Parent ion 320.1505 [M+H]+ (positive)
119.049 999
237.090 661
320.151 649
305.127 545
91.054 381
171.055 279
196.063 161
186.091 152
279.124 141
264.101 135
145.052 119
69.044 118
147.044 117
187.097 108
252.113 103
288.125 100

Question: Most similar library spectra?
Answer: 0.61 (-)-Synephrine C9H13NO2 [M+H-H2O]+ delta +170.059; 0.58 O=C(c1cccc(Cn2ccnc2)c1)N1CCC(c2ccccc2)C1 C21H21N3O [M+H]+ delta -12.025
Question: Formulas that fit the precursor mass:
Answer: C18H17N5O (-0.3 ppm), C12H24F3NO3S (+1.0 ppm), C10H21N7O3S (+1.8 ppm), C17H21NO5 (+3.9 ppm); 18 CHNOPSFCl formulas within 5 ppm
Question: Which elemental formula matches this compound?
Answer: C18H17N5O
Question: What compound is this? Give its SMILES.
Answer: COc1ccccc1-c1c(C)nn2c(-n3ccnc3)cc(C)nc12
Question: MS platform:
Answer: Orbitrap ID-X
Question: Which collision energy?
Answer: NCE 45
